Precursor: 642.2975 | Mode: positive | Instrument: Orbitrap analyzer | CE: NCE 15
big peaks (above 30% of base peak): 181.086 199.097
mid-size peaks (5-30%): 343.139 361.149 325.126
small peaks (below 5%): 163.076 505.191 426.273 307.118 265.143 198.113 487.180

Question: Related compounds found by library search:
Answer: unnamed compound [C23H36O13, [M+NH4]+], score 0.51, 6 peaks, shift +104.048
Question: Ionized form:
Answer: [M+NH4]+
Question: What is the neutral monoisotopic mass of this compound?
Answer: 624.2629
Question: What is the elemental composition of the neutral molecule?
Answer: C27H44O16
Question: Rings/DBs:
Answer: 6
Question: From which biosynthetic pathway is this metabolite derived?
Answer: Terpenoids / Monoterpenoids / Iridoids monoterpenoids
Question: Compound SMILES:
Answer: CC(C)CC(=O)OC1OC=C(COC2OC(COC3OC(CO)C(O)C(O)C3O)C(O)C(O)C2O)C2CC(O)C(CO)C12
Question: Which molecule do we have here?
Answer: Kanokoside D
Question: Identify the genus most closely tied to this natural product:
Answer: Valeriana
